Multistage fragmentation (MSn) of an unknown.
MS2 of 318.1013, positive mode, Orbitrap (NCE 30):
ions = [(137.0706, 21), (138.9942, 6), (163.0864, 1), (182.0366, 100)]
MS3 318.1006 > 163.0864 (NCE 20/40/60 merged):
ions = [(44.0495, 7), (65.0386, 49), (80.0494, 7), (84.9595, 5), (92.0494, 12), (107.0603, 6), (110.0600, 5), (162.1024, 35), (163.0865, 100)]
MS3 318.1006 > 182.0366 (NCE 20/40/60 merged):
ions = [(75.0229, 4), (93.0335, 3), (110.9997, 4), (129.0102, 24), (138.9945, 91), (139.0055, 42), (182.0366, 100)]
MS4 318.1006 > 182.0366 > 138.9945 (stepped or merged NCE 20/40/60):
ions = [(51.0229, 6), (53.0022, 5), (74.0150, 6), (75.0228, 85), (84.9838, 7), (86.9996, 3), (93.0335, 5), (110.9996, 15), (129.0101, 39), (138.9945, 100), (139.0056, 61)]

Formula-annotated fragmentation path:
C16H17ClN3O2+ -(C7H6ClNO)-> C9H11N2O+
C16H17ClN3O2+ -(C7H8N2O)-> C9H9ClNO+ -(C2H5N)-> C7H4ClO+
ADDUCT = [M+H]+
FORMULA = C16H16ClN3O2
SMILES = c1cc(Cl)ccc1C(=O)NCCn1cnc(C2CC2)cc1=O
